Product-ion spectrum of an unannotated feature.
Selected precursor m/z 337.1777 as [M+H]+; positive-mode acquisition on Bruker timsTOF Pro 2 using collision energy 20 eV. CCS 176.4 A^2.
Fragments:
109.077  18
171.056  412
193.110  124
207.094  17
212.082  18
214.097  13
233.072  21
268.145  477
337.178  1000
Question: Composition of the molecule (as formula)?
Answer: C18H20N6O
Question: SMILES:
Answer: O=C(c1ccnn1-c1ccccc1)N1CCCC(Cn2cncn2)C1
Question: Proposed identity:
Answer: 1-(1-phenyl-1H-pyrazole-5-carbonyl)-3-[(1H-1,2,4-triazol-1-yl)methyl]piperidine
